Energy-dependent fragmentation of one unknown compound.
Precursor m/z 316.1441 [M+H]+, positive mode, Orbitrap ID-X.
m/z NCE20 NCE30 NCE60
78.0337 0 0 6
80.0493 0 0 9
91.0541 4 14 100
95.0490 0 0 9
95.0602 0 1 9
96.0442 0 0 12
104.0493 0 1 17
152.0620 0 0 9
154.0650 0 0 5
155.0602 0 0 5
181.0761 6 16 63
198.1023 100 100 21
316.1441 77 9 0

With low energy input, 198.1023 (C12H12N3+) is the prominent product ion; with high energy input, 91.0541 (C7H7+) is.
fragments	198.1023 C12H12N3+; 181.0761 C12H9N2+; 104.0493 C7H6N+; 91.0541 C7H7+
formula	C20H17N3O
smiles	O=C(Cc1ccccc1)NN=C(c1ccccc1)c1cccnc1
